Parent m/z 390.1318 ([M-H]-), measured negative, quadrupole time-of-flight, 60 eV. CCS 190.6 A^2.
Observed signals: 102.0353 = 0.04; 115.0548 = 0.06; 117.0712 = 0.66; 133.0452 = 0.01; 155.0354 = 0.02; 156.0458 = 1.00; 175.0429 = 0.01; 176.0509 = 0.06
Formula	C21H20F3NO3
Rdbe	11
Smiles	O=C(O)C1CN(C(=O)c2ccccc2CCC(F)(F)F)CC1c1ccccc1
